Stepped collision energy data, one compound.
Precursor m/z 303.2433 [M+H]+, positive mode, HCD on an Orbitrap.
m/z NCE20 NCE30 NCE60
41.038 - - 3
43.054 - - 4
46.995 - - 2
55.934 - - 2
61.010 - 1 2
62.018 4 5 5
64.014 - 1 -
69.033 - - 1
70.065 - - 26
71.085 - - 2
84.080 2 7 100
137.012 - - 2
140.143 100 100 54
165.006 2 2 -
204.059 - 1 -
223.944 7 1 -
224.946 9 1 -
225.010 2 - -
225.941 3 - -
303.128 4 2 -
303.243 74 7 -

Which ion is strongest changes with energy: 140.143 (C9H18N+) at the low end, 84.080 (C5H10N+) at the high end.
FRAGMENTS: 140.143 C9H18N+, 84.080 C5H10N+, 70.065 C4H8N+
FORMULA: C19H30N2O
NAME: 1-isopentyl-N-mesityl-2-pyrrolidinecarboxamide
SMILES: Cc1cc(C)c(NC(=O)C2CCCN2CCC(C)C)c(C)c1
